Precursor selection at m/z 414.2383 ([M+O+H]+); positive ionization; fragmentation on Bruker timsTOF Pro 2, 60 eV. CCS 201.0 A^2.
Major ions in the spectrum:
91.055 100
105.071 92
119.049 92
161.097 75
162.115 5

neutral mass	397.2365
formula	C23H31N3O3
fragments	162.115 C10H14N2+, 161.097 C11H13O+, 119.049 C8H7O+, 105.071 C8H9+, 91.055 C7H7+
diagnostic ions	91.055 = benzyl/tropylium
name	1-[(2,2-dimethyl-2,3-dihydro-1-benzofuran-7-yl)methyl]-2-[5-(oxan-4-yl)-1,3,4-oxadiazol-2-yl]piperidine
smiles	CC1(C)Cc2cccc(CN3CCCCC3c3nnc(C4CCOCC4)o3)c2O1
